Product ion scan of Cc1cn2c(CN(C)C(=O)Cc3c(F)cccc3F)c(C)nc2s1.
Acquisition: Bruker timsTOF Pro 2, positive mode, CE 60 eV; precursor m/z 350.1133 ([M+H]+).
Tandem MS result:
**S (> 30 %)** 127.0360 [C7H5F2+] 151.0330 [C7H7N2S+] 165.0487
**M (5–30 %)** 124.0222 125.0175 139.0329 [C6H7N2S+] 153.0487 167.0508
CCS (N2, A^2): 175.8
